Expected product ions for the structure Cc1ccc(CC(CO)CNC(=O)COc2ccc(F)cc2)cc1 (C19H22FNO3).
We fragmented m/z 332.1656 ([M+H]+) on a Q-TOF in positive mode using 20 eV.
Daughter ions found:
Ion m/z	RelativeIntensity	annotation
332.1663	11	C19H23FNO3+
314.1560	100	C19H21FNO2+
203.1311	7
182.0620	7	C9H9FNO2+
170.0618	2	C8H9FNO2+
162.1291	3
154.0666	2	C8H9FNO+
145.1025	66
144.0946	2
125.0410	5	C7H6FO+
105.0710	15
Ion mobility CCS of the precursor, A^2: 178.1
